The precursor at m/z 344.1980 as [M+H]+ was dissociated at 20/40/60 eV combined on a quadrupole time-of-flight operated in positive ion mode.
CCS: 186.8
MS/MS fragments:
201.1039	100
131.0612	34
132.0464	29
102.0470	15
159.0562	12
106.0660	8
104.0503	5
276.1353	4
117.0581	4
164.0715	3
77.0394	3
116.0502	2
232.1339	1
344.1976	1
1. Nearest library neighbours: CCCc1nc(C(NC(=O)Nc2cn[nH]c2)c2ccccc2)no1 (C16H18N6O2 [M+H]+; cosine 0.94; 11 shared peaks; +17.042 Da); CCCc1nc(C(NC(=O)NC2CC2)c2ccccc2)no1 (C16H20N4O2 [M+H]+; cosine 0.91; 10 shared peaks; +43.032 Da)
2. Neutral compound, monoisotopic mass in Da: 343.1896
3. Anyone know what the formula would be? C19H25N3O3
4. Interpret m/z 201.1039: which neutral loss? C7H13NO2
5. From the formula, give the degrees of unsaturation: 9
6. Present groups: amide; benzene ring
7. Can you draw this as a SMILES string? CCCc1nc(C(NC(=O)COC2CCCC2)c2ccccc2)no1
